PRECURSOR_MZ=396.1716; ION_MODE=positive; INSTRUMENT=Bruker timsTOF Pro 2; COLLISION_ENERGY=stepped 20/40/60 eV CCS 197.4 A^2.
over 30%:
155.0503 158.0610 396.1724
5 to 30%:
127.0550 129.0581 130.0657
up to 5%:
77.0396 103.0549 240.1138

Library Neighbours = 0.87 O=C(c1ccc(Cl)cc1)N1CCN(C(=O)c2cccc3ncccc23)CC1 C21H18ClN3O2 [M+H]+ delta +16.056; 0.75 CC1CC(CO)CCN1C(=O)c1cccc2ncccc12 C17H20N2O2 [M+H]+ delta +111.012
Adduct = [M+H]+
Neutral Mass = 395.1634
Formula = C25H21N3O2
Precursor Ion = C25H22N3O2+
Fragments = 158.0610 C10H8NO+, 155.0503 C11H7O+, 130.0657 C9H8N+, 129.0581 C9H7N+, 127.0550 C10H7+
Smiles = O=C(c1cccc2ccccc12)N1CCN(C(=O)c2cccc3ncccc23)CC1
